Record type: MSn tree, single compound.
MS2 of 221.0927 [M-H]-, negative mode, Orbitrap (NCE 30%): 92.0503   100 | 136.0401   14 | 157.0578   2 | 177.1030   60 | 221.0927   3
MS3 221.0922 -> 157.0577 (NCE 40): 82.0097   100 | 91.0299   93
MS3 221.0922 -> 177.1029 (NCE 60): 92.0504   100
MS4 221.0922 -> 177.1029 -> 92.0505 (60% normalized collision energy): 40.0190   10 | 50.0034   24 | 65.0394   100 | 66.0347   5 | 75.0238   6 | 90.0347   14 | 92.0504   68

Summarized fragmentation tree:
C11H13N2O3- -(CO2)-> C10H13N2O- -(C4H7NO)-> C6H6N-
FORMULA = C11H14N2O3
SMILES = c1(NC(=O)NC(C)C)ccc(C(=O)O)cc1
